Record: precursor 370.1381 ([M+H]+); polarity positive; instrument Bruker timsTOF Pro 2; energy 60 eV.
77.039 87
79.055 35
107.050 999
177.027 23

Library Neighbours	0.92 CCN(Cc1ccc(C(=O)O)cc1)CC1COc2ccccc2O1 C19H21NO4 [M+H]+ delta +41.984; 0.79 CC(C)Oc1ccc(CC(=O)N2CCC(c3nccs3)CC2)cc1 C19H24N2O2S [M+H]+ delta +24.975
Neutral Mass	369.1300
Formula	C17H18F3N3O3
Smiles	CC(Cc1ccc(O)cc1)N(C)C(=O)c1ccc(OCC(F)(F)F)nn1
Name	N-[1-(4-hydroxyphenyl)propan-2-yl]-N-methyl-6-(2,2,2-trifluoroethoxy)pyridazine-3-carboxamide
